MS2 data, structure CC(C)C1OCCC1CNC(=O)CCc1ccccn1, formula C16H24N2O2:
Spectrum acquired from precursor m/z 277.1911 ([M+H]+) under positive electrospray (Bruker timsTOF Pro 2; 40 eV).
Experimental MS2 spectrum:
dominant [>30%]	106.065 [C7H8N+] 134.061 [C8H8NO+]
intermediate [5-30%]	78.034 [C5H4N+]
Ion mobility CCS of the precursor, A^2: 169.5
